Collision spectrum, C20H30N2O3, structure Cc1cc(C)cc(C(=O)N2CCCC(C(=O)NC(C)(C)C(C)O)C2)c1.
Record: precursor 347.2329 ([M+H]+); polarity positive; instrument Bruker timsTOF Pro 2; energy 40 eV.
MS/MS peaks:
dominant, over 30%: 133.0653. intermediate, 5 to 30%: 105.0703	243.1494. minor, up to 5%: 86.0965	111.0920	216.1388	244.1428.
